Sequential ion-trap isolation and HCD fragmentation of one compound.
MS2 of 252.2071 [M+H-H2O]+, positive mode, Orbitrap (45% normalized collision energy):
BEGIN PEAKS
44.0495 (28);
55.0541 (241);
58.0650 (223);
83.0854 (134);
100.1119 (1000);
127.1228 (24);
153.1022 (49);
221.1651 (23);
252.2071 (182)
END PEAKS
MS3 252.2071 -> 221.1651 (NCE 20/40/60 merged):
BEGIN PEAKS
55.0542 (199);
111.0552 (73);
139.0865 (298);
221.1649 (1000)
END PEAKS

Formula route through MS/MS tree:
C14H26N3O+ -(CH5N)-> C13H21N2O+
- MolecularFormula: C14H27N3O2
- Output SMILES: CCC(N)(CC)CNC(=O)C12CNCC1CCOC2
